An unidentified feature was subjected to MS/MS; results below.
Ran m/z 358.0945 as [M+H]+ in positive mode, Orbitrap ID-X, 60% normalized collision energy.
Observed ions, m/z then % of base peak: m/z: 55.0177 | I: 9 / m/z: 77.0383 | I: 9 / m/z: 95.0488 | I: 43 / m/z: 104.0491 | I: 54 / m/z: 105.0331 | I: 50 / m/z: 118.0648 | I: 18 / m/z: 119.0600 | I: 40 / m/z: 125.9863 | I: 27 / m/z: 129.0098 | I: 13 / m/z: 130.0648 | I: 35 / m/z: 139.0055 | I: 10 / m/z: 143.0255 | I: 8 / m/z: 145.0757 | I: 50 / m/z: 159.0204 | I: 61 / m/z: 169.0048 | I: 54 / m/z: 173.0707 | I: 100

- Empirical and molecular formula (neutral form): C18H16ClN3O3
- In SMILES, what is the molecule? O(C)c1cc(Cl)cc(C(=O)NCCc2nnc(-c3ccccc3)o2)c1
